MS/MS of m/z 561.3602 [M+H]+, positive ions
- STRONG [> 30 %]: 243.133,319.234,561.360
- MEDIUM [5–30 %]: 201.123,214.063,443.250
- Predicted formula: C25H48N6O8
- Can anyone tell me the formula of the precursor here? C25H49N6O8+
- What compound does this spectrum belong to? deferoxamine
- 2D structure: CC(=O)N(O)CCCCCNC(=O)CCC(=O)N(O)CCCCCNC(=O)CCC(=O)N(O)CCCCCN
- MS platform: Orbitrap ID-X
- Energy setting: NCE 20
